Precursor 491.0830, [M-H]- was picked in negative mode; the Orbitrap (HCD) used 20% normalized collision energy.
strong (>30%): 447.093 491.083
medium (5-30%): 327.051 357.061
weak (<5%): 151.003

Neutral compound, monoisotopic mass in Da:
492.0904
Candidate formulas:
C22H20O13 (-0.2 ppm), C18H31Cl2O7PS (-0.5 ppm), C18H17ClN8O7 (-1.2 ppm), C17H21ClF4N2O8 (-4.0 ppm); 271 CHNOPSFCl formulas within 5 ppm
Formula:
C22H20O13
Precursor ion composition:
C22H19O13-
Equivalents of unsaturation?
13
Compound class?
Benzenoids > Anthracenes
Chemical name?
Carminic acid
Assigned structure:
Cc1c(C(=O)O)c(O)cc2c1C(=O)c1c(O)c(C3OC(CO)C(O)C(O)C3O)c(O)c(O)c1C2=O
